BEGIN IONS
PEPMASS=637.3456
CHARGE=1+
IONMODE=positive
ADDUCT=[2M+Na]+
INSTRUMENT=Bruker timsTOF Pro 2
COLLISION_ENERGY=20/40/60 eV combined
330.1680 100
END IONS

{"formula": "C17H25NO4"}
